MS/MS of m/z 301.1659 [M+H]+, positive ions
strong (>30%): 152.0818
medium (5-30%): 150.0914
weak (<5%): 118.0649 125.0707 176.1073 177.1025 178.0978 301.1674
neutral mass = 300.1586
candidate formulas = C16H20N4O2 (0.0 ppm), C8H22ClFN8O (-1.0 ppm), C10H26Cl2N6 (-3.3 ppm), C13H21FN4O3 (-3.8 ppm); 13 CHNOPSFCl formulas within 5 ppm
formula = C16H20N4O2
precursor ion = C16H21N4O2+
fragments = 178.0978 C9H12N3O+; 152.0818 C7H10N3O+; 150.0914 C9H12NO+
smiles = COc1ccccc1N1CCN(c2nccn(C)c2=O)CC1
instrument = Orbitrap ID-X
collision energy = 30% (normalized)
